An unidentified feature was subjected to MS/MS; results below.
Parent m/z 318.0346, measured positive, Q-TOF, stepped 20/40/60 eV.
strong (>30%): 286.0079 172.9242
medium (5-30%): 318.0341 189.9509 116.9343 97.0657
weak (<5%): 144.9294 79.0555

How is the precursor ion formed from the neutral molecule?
[M+H]+
What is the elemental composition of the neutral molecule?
C12H16BrNO4
Functional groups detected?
amide, methoxy, furan, aryl bromide
Structure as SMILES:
COCC(NC(=O)c1occc1Br)C1CCCO1
